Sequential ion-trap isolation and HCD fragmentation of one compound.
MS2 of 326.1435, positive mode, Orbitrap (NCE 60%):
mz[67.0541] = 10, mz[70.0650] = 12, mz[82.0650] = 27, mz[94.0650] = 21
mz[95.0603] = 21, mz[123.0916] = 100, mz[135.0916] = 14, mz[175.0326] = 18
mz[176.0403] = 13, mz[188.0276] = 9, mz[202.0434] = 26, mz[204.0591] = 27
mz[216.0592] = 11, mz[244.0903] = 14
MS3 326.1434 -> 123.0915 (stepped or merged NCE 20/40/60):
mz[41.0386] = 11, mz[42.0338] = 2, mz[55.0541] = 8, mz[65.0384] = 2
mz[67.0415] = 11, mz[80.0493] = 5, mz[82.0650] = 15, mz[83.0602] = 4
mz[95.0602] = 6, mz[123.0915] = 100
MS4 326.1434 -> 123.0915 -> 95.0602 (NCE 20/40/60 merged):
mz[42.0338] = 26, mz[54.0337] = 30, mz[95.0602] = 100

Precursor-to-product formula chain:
C17H20N5S+ -(C10H9N3S)-> C7H11N2+ -(C2H4)-> C5H7N2+
Note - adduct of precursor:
[M+H]+
Elemental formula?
C17H19N5S
SMILES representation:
Cc1nccn1CC1CN(c2ncnc3sc4c(c23)CCC4)C1
